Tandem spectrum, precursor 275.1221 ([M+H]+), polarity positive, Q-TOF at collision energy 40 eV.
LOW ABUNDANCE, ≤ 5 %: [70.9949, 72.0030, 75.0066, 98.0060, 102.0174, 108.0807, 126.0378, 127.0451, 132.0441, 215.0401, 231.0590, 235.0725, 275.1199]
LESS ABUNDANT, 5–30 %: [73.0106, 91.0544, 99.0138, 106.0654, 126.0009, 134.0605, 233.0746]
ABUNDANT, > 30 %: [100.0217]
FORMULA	C15H18N2OS
SMILES	Cc1ccccc1N(C(=O)c1scnc1C)C(C)C
